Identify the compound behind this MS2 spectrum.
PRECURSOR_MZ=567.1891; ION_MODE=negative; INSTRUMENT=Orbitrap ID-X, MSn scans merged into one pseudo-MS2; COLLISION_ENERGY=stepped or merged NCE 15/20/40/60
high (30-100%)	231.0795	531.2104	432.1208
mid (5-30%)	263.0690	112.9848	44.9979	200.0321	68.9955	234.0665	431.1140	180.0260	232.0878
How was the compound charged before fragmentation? [M+Cl]-
Provide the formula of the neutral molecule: C29H27F3N6O
Proposed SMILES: Cc1ccc(C(=O)Nc2ccc(CN3CCN(C)CC3)c(C(F)(F)F)c2)cc1C#Cc1cnc2[nH]ncc2c1
